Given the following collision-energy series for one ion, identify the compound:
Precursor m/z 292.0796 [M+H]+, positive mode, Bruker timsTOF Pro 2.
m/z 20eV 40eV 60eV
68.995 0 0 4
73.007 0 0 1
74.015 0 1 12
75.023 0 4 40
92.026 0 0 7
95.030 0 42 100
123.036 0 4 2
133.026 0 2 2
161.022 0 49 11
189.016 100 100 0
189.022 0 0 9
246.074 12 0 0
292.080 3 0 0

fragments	246.074 C11H11F3NO2+, 189.016 C8H4F3O2+, 161.022 C7H4F3O+, 75.023 C6H3+, 74.015 C6H2+
formula	C12H12F3NO4
smiles	O=C(O)C(C)N(C)C(=O)c1cccc(OC(F)(F)F)c1
name	2-{N-methyl-1-[3-(trifluoromethoxy)phenyl]formamido}propanoic acid
